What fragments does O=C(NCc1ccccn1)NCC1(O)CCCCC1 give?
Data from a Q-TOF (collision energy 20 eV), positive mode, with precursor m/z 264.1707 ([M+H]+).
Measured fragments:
**>30%** 109.076 [C6H9N2+], 135.056 [C7H7N2O+]
**5-30%** 92.049 [C6H6N+], 112.112 [C7H14N+], 130.123 [C7H16NO+], 246.160 [C14H20N3O+], 264.171 [C14H22N3O2+]
CCS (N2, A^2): 163.4
